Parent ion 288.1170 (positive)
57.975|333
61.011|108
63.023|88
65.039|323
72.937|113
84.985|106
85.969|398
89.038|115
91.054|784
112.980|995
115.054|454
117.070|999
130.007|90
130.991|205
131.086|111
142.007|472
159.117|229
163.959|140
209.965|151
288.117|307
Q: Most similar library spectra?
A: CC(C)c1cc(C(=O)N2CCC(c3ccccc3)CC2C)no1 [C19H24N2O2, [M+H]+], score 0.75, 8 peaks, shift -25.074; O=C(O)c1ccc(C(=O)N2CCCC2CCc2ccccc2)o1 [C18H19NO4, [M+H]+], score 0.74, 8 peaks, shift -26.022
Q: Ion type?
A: [M+H]+
Q: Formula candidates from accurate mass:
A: C15H17N3OS (+1.7 ppm), C14H19ClFNO2 (+3.1 ppm), C20H14FN (-4.5 ppm), C14H22ClNOS (-4.7 ppm); 14 CHNOPSFCl formulas within 5 ppm
Q: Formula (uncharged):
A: C15H17N3OS
Q: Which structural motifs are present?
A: amide, benzene ring, pyrrolidine
Q: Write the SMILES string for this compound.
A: O=C(c1cnsn1)N1CCCC1CCc1ccccc1
Q: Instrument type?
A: Orbitrap ID-X, MSn scans merged into one pseudo-MS2
Q: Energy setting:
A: NCE 20/30/40/60 merged
